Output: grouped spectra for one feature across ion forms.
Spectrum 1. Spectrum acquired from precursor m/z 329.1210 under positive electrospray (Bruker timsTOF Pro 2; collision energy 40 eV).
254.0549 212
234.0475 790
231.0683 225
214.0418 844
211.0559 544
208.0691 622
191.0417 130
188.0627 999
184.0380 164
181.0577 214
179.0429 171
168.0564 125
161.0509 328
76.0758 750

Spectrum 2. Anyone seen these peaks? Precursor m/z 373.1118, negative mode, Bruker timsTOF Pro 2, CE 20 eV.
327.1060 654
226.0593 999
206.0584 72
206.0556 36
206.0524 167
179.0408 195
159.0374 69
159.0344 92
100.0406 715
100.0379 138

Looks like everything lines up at 328.1137 from 329.1210 as [M+H]+, 328.1136 from 373.1118 as [M+HCOO]- neutral.
Q: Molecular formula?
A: C14H15F3N4O2
Q: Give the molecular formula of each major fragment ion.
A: from the [M+HCOO]- precursor, 327.1060 C14H14F3N4O2-, 226.0593 C10H7F3N3-, 206.0556 C7H7F3N3O-, 206.0524 C10H6F2N3-, 100.0406 C4H6NO2-
Q: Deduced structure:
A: CC(CO)NC(=O)Nc1cnn(-c2ccccc2)c1C(F)(F)F
